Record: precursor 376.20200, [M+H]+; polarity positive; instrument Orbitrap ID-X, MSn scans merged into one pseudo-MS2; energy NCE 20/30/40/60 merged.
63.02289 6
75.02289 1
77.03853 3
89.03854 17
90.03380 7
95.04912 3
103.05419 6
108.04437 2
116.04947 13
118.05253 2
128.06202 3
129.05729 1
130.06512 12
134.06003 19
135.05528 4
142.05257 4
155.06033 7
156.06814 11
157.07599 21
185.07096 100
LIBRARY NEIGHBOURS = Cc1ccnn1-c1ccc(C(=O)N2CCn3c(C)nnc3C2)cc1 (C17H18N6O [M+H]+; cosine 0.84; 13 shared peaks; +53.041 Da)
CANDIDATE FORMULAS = C23H25N3O2 (+0.1 ppm), C16H30F4NO2P (-0.8 ppm), C18H25F4N3O (+3.6 ppm); 29 CHNOPSFCl formulas within 5 ppm
FORMULA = C23H25N3O2
FRAGMENTS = 185.07096 C11H9N2O+; 157.07599 C10H9N2+; 134.06003 C8H8NO+; 116.04947 C8H6N+; 89.03854 C7H5+
SMILES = Cc1ccn(-c2ccc(C(=O)N3CCC(COc4ccccc4)CC3)cc2)n1
